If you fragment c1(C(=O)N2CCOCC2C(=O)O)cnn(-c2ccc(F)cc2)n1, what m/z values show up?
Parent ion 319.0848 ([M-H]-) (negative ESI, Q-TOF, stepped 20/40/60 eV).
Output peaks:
110.042 / 88%, 115.030 / 11%, 135.036 / 100%, 136.056 / 4%, 160.032 / 6% (C8H3FN3-), 162.047 / 92% (C8H5FN3-), 206.037 / 57%, 275.096 / 62% (C13H12FN4O2-), 319.086 / 11% (C14H12FN4O4-)
Collision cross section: 176.1
